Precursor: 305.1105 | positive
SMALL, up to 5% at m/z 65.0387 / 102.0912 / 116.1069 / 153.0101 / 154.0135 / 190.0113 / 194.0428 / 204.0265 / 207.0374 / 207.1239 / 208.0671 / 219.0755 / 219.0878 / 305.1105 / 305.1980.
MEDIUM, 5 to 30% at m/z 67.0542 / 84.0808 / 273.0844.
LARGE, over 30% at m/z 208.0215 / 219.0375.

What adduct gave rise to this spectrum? [M+H]+
Molecular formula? C13H15F3N2O3
Motif-indicating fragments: 84.0808 = tetrahydropyridinium (piperidine type)
Groups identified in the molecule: amide; methoxy; pyridine; piperidine; trifluoromethyl
Molecular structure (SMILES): COC1CCN(C(=O)c2cc(C(F)(F)F)c[nH]c2=O)CC1
Instrument: Orbitrap ID-X
Which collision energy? NCE 30
